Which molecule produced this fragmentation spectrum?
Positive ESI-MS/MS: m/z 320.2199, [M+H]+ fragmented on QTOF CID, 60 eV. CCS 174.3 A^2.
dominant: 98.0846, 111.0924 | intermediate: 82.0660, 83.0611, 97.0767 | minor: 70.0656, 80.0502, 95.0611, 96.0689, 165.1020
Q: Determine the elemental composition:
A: C15H25N7O
Q: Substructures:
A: tertiary amine; piperazine
Q: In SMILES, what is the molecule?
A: Cc1noc(C2CN(Cc3ncnn3C(C)(C)C)CCN2C)n1
